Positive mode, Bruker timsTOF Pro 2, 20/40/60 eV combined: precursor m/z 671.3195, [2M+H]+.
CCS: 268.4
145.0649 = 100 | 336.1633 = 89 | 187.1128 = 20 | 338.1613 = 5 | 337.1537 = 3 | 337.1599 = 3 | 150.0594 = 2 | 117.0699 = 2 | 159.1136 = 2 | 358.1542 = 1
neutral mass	335.1555
formula	C18H25NO3S
fragments	336.1633 C18H26NO3S+; 187.1128 C13H15O+; 145.0649 C10H9O+
smiles	CC(C)c1ccc(C2CC2C(=O)NCC2CCS(=O)(=O)C2)cc1
name	N-[(1,1-dioxo-1lambda6-thiolan-3-yl)methyl]-2-[4-(propan-2-yl)phenyl]cyclopropane-1-carboxamide
